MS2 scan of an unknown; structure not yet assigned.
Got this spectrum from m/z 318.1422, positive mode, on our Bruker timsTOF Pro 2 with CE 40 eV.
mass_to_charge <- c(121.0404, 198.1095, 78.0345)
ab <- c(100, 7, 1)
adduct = [M+H]+
formula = C17H17F2N3O
smiles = O=C(Nc1cccnc1)N1CCC(c2ccc(F)c(F)c2)CC1
